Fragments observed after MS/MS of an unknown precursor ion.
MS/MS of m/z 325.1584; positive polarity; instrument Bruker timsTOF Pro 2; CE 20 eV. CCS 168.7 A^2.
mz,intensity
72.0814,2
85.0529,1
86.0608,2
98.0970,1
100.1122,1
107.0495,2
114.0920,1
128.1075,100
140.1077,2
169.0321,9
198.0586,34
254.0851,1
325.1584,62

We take [M+H]+, so the intact neutral weighs 325.1584 - 1.0073 = 324.1511 Da.
39 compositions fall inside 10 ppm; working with C16H24N2O3S (+1.1 ppm; RDBE 6).
The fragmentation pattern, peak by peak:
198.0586 C9H12NO2S+, loss of C7H13NO
169.0321 C8H9O2S+, loss of C8H16N2O
128.1075 C7H14NO+, loss of C9H11NO2S
Thus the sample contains [(4-cyclopropylmorpholin-2-yl)methyl][(4-methanesulfonylphenyl)methyl]amine (C16H24N2O3S), drawn as CS(=O)(=O)c1ccc(CNCC2CN(C3CC3)CCO2)cc1.
